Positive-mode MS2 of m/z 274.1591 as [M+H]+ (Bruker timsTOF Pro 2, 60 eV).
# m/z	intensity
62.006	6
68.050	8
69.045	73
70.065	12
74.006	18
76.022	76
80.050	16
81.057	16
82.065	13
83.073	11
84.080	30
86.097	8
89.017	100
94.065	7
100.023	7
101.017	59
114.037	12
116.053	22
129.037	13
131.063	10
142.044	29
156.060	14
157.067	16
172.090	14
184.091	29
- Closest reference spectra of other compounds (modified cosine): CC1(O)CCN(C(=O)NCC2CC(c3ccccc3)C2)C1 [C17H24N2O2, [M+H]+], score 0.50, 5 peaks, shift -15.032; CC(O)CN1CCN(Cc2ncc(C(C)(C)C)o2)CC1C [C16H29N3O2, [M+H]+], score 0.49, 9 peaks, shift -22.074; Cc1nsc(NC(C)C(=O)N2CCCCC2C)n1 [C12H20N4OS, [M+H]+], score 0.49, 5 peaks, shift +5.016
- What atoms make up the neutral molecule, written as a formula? C12H23N3O2S
- Major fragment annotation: 184.091 C8H14N3S+; 172.090 C7H14N3S+; 156.060 C6H10N3S+; 84.080 C5H10N+; 82.065 C5H8N+; 81.057 C5H7N+; 80.050 C5H6N+; 70.065 C4H8N+
- Structure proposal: CN(CC(C)(CO)CO)c1nc(C(C)(C)C)ns1
- Compound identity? 2-{[(3-tert-butyl-1,2,4-thiadiazol-5-yl)(methyl)amino]methyl}-2-methylpropane-1,3-diol
